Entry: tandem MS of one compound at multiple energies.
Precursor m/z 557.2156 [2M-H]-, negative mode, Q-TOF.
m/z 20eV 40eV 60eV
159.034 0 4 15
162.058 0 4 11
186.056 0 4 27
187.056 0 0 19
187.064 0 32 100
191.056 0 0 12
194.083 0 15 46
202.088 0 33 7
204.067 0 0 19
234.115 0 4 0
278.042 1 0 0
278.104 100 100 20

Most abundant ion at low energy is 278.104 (C14H16NO5-); at high energy it is 187.064 (C11H9NO2-).
- Suggest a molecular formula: C14H17NO5
- Name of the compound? 2-[N-cyclopropyl-1-(2,4-dimethoxyphenyl)formamido]acetic acid
- Structure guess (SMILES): COc1ccc(C(=O)N(CC(=O)O)C2CC2)c(OC)c1
